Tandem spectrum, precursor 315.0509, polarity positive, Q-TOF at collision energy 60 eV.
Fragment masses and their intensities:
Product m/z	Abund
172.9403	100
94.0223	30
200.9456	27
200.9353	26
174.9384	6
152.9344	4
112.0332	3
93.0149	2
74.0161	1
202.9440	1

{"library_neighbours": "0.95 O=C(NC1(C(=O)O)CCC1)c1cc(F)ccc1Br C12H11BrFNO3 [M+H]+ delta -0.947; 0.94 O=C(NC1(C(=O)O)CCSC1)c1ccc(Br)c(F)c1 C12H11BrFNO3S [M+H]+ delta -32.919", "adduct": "[M+H]+", "formula": "C13H16BrFN2O", "precursor_ion": "C13H17BrFN2O+", "fragments": "200.9353 C7H3BrFO+; 172.9403 C6H3BrF+; 94.0223 C6H3F+", "smiles": "NCC1CCN(C(=O)c2cc(F)ccc2Br)CC1"}
